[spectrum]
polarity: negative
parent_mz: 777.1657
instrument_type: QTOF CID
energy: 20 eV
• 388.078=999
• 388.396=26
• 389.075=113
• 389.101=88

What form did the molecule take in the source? [2M-H]-. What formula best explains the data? C18H19N3O3S2.
